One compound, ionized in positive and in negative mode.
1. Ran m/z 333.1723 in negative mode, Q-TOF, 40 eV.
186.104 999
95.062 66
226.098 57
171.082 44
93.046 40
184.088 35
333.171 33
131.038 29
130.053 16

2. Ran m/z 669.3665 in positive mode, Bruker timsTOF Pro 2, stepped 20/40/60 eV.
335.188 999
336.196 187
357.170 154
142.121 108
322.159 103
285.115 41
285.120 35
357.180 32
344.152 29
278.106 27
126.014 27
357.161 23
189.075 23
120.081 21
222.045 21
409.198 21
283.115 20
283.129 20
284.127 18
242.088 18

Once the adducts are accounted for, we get 334.1796 from 333.1723 as [M-H]-, 334.1796 from 669.3665 as [2M+H]+.
formula: C20H22N4O
fragments: from the [M-H]- precursor, 226.098 C13H12N3O-, 186.104 C11H12N3-, 184.088 C11H10N3-, 95.062 C5H7N2-, 93.046 C5H5N2-
smiles: c1cnccc1C(C)CC(=O)Nc1cccc(-n2nc(C)cc2C)c1
